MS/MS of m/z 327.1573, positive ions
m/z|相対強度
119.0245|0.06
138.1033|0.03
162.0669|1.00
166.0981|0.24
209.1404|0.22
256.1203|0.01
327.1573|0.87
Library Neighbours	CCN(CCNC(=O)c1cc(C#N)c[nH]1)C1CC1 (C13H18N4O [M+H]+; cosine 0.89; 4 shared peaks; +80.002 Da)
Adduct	[M+H]+
Formula	C16H18N6O2
Fragments	209.1404 C10H17N4O+; 166.0981 C8H12N3O+; 162.0669 C8H8N3O+
Smiles	CN(C)c1nccc(C2CN(C(=O)c3c[nH]c(C#N)c3)CCO2)n1
Instrument	Bruker timsTOF Pro 2
Collision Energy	20 eV
Ccs	184.7
